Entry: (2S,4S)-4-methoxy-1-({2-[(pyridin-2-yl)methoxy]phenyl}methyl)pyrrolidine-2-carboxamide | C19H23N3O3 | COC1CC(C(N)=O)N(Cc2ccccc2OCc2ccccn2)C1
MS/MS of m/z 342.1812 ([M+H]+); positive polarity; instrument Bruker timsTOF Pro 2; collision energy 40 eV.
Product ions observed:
92.050 / 37 "C6H6N+"
130.066 / 4 "C9H8N+"
154.066 / 3 "C11H8N+"
155.073 / 3 "C11H9N+"
156.081 / 5 "C11H10N+"
167.074 / 3 "C12H9N+"
168.082 / 7 "C12H10N+"
170.097 / 28 "C12H12N+"
180.081 / 4 "C13H10N+"
181.088 / 4
183.069 / 13 "C12H9NO+"
196.076 / 9 "C13H10NO+"
198.092 / 100 "C13H12NO+"
